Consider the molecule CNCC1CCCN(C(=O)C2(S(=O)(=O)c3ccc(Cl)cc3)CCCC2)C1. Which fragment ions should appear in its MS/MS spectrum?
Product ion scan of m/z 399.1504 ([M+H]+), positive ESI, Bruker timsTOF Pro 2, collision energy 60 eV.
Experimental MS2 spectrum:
70.065 (3), 82.066 (25), 84.081 (12), 95.050 (100), 96.081 (9), 97.089 (19), 98.097 (15), 110.098 (4), 111.000 (5), 111.105 (3), 112.076 (4), 127.123 (3), 130.973 (19), 138.093 (5), 140.108 (78), 152.108 (5), 158.968 (50), 180.139 (21), 183.150 (3), 192.139 (5)
